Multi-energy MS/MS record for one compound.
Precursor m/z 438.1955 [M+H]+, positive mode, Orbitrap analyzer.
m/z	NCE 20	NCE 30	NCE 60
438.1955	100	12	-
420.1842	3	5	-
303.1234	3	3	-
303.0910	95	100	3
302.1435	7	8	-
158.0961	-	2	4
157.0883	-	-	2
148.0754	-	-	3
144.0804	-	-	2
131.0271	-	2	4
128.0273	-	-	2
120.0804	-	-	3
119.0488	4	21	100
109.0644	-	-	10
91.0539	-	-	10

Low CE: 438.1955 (C23H28N5O2S+) most intense. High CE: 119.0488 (C8H7O+) most intense.
{"formula": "C23H27N5O2S", "smiles": "CCc1cccc(C)c1NC(=O)CSc1nnc(CNC(=O)c2cccc(C)c2)n1C"}
